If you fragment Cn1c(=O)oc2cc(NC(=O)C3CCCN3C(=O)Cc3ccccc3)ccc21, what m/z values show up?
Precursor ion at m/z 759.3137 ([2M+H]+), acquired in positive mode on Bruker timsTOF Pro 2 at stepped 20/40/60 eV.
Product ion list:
70.0655 58
188.1073 96
216.1021 100
380.1605 79
Ion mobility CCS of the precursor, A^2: 266.2
